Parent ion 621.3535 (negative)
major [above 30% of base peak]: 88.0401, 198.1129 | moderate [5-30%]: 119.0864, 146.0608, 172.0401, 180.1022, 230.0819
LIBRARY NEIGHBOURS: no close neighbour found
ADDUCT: [M-H]-
NEUTRAL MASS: 622.3618
FORMULA: C36H50N2O7
NP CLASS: Polyketides / Macrolides
SMILES: COC1C=CC=CC=CCC(OC(=O)C(C)NC(=O)C2CCCCC2)C(C)C(O)C(C)=CCCc2cc(O)cc(c2)NC(=O)C1
NAME: Trienomycin A
MAIN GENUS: Streptomyces
INSTRUMENT: Orbitrap ID-X
COLLISION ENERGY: NCE 60
